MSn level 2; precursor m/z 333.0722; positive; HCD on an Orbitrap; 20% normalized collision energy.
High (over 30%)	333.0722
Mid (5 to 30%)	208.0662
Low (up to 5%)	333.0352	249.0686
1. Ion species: [M+H]+
2. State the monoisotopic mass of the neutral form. 332.0653
3. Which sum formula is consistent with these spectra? C16H16N2O2S2
4. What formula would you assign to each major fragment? 208.0662 C10H12N2OS+
5. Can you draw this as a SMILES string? S(CC(=O)c1cccs1)c1nc2cc(OCC)ccc2n1C
